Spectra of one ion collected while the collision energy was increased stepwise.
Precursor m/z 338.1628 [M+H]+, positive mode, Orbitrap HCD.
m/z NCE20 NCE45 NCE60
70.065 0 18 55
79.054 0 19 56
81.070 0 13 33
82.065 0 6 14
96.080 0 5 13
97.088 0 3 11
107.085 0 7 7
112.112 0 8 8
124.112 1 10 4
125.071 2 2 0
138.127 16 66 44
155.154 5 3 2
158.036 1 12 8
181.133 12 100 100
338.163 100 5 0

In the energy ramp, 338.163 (C17H25ClN3O2+) starts as the base peak and 181.133 (C10H17N2O+) ends as it.
1. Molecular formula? C17H24ClN3O2
2. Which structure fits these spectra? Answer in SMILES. COc1ccc(Cl)cc1NC(=O)NC1CC2CCCC(C1)N2C
